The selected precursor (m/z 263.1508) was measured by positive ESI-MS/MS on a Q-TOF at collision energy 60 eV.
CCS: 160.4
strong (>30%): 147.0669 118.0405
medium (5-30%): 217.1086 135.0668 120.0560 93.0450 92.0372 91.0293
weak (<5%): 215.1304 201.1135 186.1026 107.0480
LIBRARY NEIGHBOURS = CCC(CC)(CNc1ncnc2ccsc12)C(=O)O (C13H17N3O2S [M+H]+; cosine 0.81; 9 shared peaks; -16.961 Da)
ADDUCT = [M+H]+
FORMULA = C13H18N4O2
GROUPS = alcohol, methoxy, piperidine, pyrimidine
SMILES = COC1(CO)CCN(c2ncnc3[nH]ccc23)CC1
